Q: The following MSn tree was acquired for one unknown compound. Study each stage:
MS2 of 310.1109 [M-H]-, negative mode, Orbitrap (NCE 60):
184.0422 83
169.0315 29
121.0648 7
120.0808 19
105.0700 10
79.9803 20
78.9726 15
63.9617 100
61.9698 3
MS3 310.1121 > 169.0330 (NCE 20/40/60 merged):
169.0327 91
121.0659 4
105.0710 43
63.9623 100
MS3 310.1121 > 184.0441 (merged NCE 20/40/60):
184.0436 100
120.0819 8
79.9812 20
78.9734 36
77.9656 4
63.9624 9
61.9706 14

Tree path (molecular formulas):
C15H20NO4S- -(C7H11NO2)-> C8H9O2S-
C15H20NO4S- -(C7H10O2)-> C8H10NO2S-
{"formula": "C15H21NO4S", "smiles": "Cc1ccc(C)c(S(=O)(=O)NC2(C(=O)O)CCCCC2)c1"}
